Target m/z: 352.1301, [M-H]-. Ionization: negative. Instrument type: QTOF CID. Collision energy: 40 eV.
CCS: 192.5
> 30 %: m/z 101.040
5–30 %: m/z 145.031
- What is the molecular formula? C19H19N3O4
- Assign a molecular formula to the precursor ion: C19H18N3O4-
- Elucidated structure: Cc1nn(C)cc1C1OCCC1NC(=O)c1cc2ccccc2c(=O)o1
- Name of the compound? N-[(2R,3S)-2-(1,3-dimethyl-1H-pyrazol-4-yl)oxolan-3-yl]-1-oxo-1H-isochromene-3-carboxamide
